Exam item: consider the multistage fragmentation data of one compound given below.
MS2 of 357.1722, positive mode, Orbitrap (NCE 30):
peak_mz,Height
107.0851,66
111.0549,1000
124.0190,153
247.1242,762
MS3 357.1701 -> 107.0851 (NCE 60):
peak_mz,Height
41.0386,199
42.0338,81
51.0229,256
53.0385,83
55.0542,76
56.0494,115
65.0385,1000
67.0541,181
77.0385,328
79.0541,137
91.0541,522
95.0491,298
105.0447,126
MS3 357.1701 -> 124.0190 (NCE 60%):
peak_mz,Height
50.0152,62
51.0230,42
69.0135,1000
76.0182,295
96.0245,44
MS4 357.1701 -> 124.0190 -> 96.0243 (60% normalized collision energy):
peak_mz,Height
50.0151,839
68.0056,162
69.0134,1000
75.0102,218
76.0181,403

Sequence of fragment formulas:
C19H22FN4O2+ -(C11H11FN4O2)-> C8H11+
C19H22FN4O2+ -(C13H19N3O)-> C6H3FNO+ -(CO)-> C5H3FN+
- Precursor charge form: [M+H]+
- State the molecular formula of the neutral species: C19H21FN4O2
- Tentative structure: Cc1cnc(OCC23CCCC2CN(C(=O)c2ccncc2F)C3)nc1
